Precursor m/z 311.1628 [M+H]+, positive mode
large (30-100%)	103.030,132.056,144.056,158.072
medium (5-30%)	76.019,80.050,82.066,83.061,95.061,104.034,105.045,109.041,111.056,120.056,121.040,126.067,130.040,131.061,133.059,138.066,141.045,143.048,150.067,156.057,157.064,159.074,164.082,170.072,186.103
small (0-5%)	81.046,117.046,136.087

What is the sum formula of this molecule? C16H18N6O. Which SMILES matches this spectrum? c1cc(NC2CCCN(c3nccn(C)c3=O)C2)ncc1C#N. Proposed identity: 6-{[1-(4-methyl-3-oxo-3,4-dihydropyrazin-2-yl)piperidin-3-yl]amino}pyridine-3-carbonitrile. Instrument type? Bruker timsTOF Pro 2. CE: 60 eV. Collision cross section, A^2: 175.2.
